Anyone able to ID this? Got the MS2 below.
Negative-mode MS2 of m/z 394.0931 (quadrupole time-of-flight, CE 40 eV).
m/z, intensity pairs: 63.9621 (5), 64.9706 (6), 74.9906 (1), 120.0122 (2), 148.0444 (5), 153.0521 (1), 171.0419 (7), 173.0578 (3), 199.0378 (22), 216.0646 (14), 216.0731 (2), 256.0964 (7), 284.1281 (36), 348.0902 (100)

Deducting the [M+HCOO]- adduct from the precursor gives 394.0931 - 44.9982 = 349.0949 Da.
10 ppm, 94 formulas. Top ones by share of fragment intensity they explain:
C12H19N3O7S +1.5 ppm, 100%
C13H15N7O3S -2.3 ppm, 100%
C15H18F3NO3S -3.0 ppm, 100%
Although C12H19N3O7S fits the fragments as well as C15H18F3NO3S does, the formula is C15H18F3NO3S (-3.0 ppm, RDBE 6).
Sub-formulas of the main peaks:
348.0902 C15H17F3NO3S-, loss of formic acid from the adduct (CH2O2)
284.1281 C15H17F3NO-, loss of CH2O4S
256.0964 C13H13F3NO-, loss of C3H6O4S
216.0646 C10H9F3NO-, loss of C6H10O4S
199.0378 C10H6F3O-, loss of C6H13NO4S
171.0419 C9H6F3-, loss of C7H13NO5S
148.0444 C5H10NO2S-, loss of C11H9F3O3
64.9706 HO2S-, loss of C16H18F3NO3
63.9621 O2S-, loss of C16H19F3NO3
Fragment-to-structure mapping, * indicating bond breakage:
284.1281 *CCC(CC*)NC(=O)CCc1cccc(C(F)(F)F)c1
216.0646 *NC(=O)CCc1cccc(C(F)(F)F)c1
199.0378 *C(=O)CCc1cccc(C(F)(F)F)c1
171.0419 *CCc1cccc(C(F)(F)F)c1
ID: O=C(CCc1cccc(C(F)(F)F)c1)NC1CCS(=O)(=O)CC1  FORMULA: C15H18F3NO3S
